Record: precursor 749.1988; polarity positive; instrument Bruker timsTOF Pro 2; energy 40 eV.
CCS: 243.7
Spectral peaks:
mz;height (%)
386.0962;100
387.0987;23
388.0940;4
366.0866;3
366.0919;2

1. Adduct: [2M+Na]+
2. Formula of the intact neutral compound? C14H19F2N3O4S
